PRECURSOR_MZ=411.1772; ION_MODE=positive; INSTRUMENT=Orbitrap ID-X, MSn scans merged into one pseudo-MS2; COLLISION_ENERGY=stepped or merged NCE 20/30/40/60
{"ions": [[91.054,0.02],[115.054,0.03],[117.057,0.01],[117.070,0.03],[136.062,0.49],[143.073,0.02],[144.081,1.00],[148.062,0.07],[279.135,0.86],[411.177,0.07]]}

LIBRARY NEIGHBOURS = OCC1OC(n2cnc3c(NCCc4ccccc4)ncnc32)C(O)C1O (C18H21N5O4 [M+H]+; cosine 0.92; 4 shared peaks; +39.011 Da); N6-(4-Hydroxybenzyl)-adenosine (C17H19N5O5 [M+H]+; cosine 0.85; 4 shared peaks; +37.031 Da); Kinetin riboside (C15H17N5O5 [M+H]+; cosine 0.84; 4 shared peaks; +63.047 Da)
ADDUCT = [M+H]+
FORMULA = C20H22N6O4
PRECURSOR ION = C20H23N6O4+
SMILES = OCC1OC(n2cnc3c(NCCc4c[nH]c5ccccc45)ncnc32)C(O)C1O
NAME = A2AR-agonist-1
